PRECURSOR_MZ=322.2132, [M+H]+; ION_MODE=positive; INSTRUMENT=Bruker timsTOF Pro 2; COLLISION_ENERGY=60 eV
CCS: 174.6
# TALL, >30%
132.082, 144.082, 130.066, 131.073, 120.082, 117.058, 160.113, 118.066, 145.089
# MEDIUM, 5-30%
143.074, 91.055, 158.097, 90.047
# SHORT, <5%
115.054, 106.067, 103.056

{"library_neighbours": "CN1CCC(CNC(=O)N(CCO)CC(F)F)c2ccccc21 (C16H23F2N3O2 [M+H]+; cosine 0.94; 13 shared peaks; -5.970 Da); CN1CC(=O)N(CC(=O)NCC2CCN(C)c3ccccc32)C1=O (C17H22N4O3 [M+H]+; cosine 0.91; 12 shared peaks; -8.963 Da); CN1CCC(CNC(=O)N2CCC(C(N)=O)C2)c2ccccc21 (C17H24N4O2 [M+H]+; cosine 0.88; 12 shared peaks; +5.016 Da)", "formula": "C17H27N3O3", "precursor_ion": "C17H28N3O3+", "fragments": "160.113 C11H14N+; 144.082 C10H10N+; 132.082 C9H10N+; 131.073 C9H9N+; 130.066 C9H8N+; 120.082 C8H10N+; 118.066 C8H8N+; 117.058 C8H7N+", "rdbe": "6", "smiles": "COCCC(CO)NC(=O)NCC1CCN(C)c2ccccc21"}
